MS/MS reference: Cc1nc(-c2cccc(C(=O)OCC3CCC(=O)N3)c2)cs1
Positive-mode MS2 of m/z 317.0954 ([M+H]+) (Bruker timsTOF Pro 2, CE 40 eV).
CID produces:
70.065 32
98.061 95
133.011 31
135.026 29
174.038 999
176.033 51
176.052 33
202.033 917
204.029 55
220.043 294
222.041 21
Ion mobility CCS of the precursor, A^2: 166.5
